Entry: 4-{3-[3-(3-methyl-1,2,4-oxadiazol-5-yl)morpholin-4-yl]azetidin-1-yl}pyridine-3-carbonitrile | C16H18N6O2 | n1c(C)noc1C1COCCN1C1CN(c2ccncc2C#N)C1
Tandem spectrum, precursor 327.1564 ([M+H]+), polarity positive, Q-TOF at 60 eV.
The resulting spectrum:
78.035 13.6% (C5H4N+);
82.066 13.2% (C5H8N+);
83.038 12.9%;
84.045 10.2% (C4H6NO+);
96.045 12.3% (C5H6NO+);
98.061 13.0% (C5H8NO+);
104.037 16.6% (C6H4N2+);
105.045 33.8% (C6H5N2+);
110.061 11.0% (C6H8NO+);
111.069 89.4%;
118.053 25.4% (C7H6N2+);
120.056 10.5% (C6H6N3+);
132.056 100.0% (C7H6N3+);
146.072 16.0% (C8H8N3+);
158.072 12.0% (C9H8N3+);
160.088 12.3% (C9H10N3+)
Ion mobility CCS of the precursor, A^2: 180.4
